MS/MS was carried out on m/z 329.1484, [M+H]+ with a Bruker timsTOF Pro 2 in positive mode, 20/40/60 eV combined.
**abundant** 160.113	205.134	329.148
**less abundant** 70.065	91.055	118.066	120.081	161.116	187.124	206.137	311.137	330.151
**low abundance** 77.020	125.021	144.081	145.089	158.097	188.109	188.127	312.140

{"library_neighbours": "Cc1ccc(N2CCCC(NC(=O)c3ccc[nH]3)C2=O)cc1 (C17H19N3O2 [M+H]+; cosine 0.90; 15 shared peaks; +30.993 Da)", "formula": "C16H19F3N2O2", "fragments": "311.137 C16H18F3N2O+; 187.124 C12H15N2+; 120.081 C8H10N+; 91.055 C7H7+; 70.065 C4H8N+", "neutral_losses": "H2O (water) to 311.137", "smiles": "FC(F)(F)CCC(=O)NC1CCCN(c2ccc(C)cc2)C1=O"}
